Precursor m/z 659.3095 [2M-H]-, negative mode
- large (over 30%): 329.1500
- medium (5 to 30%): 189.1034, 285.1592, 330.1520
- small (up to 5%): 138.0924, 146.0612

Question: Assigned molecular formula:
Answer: C18H22N2O4
Question: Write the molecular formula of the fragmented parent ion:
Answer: C36H43N4O8-
Question: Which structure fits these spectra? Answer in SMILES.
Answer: O=C(O)c1cccc(C(=O)N2CCN(C(=O)C3CCCC3)CC2)c1
Question: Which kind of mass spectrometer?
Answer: Bruker timsTOF Pro 2
Question: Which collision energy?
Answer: 40 eV
Question: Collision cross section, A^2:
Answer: 266.0
